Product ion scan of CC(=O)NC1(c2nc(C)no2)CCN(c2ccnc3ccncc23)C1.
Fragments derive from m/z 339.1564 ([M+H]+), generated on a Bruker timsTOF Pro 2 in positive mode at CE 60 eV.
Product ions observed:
Medium, 5-30%: 130.053 [C8H6N2+]; 131.060 [C8H7N2+]; 196.087 [C12H10N3+]; 83.024 [C3H3N2O+]; 146.071 [C8H8N3+]; 172.087 [C10H10N3+]; 157.064 | Tall, >30%: 158.071 [C9H8N3+]
Ion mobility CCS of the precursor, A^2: 181.9
